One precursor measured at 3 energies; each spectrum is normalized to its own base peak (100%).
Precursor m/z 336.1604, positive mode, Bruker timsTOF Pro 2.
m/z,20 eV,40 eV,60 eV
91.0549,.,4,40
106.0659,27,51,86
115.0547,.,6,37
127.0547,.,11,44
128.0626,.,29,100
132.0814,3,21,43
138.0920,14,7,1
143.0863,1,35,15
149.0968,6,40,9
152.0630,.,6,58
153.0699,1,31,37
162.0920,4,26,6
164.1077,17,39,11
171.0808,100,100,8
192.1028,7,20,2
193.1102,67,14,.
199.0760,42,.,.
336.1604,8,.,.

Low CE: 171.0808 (C12H11O+) most intense. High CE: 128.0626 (C10H8+) most intense.
Name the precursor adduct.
[M+H]+
Annotated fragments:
199.0760 C13H11O2+, 193.1102 C11H15NO2+, 192.1028 C11H14NO2+, 171.0808 C12H11O+, 164.1077 C10H14NO+, 162.0920 C10H12NO+, 153.0699 C12H9+, 152.0630 C12H8+
Top-ranked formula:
C21H21NO3
Structure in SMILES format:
COCc1ccc(NC(=O)C(C)Oc2cccc3ccccc23)cc1
